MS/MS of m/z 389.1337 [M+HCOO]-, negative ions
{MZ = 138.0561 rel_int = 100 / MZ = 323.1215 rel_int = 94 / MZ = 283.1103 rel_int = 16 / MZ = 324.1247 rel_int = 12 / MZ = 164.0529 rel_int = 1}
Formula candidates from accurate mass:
C12H21N6O4P (-2.0 ppm), C16H19F3N2O3 (+2.1 ppm), C10H21FN4O8 (+3.4 ppm), C20H22FO2P (+3.9 ppm); 72 CHNOPSFCl formulas within 10 ppm
Give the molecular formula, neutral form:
C16H19F3N2O3
Candidate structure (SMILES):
COc1ccc(C(NC(=O)NC2C=CC(CO)C2)C(F)(F)F)cc1
MS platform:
Bruker timsTOF Pro 2
Energy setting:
20 eV
CCS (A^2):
188.8
